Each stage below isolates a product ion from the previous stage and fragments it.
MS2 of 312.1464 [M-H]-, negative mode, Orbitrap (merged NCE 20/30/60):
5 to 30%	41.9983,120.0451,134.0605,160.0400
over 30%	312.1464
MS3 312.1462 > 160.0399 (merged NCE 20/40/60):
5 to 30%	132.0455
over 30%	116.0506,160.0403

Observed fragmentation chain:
C16H18N5O2- -(C7H12N4)-> C9H6NO2-
Top-ranked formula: C16H19N5O2. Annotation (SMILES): CN(C)c1ccnc(CNC(=O)CNC(=O)c2ccccc2)n1.
